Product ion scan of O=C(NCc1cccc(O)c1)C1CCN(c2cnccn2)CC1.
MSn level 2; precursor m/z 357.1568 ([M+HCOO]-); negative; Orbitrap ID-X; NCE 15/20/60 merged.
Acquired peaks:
strong (>30%): 94.0412 311.1514
medium (5-30%): 41.9984 44.9978 148.0408
weak (<5%): 120.0458 122.0615 216.1037
